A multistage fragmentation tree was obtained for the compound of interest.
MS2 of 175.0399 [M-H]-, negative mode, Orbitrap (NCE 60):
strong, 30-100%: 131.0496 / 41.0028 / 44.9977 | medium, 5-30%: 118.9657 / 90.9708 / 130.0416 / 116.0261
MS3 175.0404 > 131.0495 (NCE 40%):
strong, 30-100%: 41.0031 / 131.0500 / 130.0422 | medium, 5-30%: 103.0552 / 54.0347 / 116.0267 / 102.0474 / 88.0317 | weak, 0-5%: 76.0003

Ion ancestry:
C10H7O3- -(CO2)-> C9H7O-
Composition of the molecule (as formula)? C10H8O3
Predicted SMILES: c12cccc(C)c1oc(C(=O)O)c2
